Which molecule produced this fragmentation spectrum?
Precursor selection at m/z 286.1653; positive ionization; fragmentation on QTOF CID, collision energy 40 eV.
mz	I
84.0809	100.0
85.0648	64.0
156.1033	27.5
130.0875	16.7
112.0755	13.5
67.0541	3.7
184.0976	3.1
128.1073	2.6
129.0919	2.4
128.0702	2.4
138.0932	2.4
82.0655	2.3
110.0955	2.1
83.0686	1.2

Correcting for [M+H]+, the parent compound comes out at 286.1653 - 1.0073 = 285.1580 Da.
14 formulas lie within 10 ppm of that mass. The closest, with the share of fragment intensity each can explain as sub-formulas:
C14H23NO5 +1.4 ppm, 99%
C8H24N5O4P +5.0 ppm, 84%
C12H20FN5O2 -7.3 ppm, 99%
C13H24N3O2P -9.1 ppm, 97%
Parsimony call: C14H23NO5 (+1.4 ppm, RDBE 4) beats C12H20FN5O2, which covers the fragments equally but needs more heteroatom kinds.
Breaking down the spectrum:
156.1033 C8H14NO2+, loss of C6H10O3
130.0875 C6H12NO2+, loss of C8H12O3
112.0755 C6H10NO+, loss of C8H14O4
85.0648 C5H9O+, loss of C9H15NO4
84.0809 C5H10N+, loss of C9H14O5
Spectrum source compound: CC(OCC1CCCO1)C(=O)N1CCCC1(C)C(=O)O, C14H23NO5.
